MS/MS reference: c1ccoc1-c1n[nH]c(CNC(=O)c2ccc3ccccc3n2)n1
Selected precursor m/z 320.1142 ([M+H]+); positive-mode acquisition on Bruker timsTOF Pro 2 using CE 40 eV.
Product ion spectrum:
94.030:140 101.039:21 128.050:999[C9H6N+] 146.061:35 148.051:229[C7H6N3O+] 155.061:144[C10H7N2+]
Collision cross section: 178.0
